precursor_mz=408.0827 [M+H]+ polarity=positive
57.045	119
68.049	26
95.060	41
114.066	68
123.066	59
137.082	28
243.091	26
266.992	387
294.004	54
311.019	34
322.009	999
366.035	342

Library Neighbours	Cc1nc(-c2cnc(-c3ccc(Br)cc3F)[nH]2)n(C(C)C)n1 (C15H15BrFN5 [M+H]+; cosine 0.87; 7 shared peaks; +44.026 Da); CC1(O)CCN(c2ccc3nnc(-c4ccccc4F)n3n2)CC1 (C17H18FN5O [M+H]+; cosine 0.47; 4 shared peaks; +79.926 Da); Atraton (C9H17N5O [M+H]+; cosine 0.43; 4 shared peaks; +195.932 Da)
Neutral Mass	407.0757
Formula	C17H19BrFN5O
Smiles	Cc1nc(-c2cn(CCO)c(-c3ccc(Br)cc3F)n2)n(C(C)C)n1
Instrument	Orbitrap ID-X
Collision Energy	NCE 60%
